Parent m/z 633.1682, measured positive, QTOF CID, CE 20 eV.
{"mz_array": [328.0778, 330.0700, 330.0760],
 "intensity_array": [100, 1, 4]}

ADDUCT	[2M+Na]+
NEUTRAL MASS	305.0886
FORMULA	C16H16FNO2S
PRECURSOR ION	C32H32F2N2NaO4S2+
